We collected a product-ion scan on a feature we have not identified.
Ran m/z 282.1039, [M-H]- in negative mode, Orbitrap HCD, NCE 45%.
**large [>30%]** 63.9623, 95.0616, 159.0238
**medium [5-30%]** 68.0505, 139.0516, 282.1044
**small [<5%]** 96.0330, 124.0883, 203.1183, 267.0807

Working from [M-H]-: M = 282.1039 + 1.0073 = 283.1112 Da.
Note: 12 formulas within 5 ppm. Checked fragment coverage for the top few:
C8H18FN5O3S -0.9 ppm, 98%
C9H22N3O3PS -2.7 ppm, 98%
C11H17N5O2S +3.1 ppm, 100%
Note: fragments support C11H17N5O2S best. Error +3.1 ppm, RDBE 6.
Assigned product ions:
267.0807 C10H13N5O2S-, loss of a methyl radical (CH3)
159.0238 C5H7N2O2S-, loss of C6H9N3
124.0883 C6H10N3-, loss of C5H6N2O2S
95.0616 C5H7N2-, loss of C6H9N3O2S
63.9623 O2S-, loss of C11H16N5
Here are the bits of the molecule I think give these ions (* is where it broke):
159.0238 *S(=O)(=O)c1c(C)cnn1C
124.0883 *Nc1cn(C)nc1CC
95.0616 *c1c(C)cnn1C
The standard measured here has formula C11H17N5O2S and structure CCc1nn(C)cc1NS(=O)(=O)c1c(C)cnn1C.
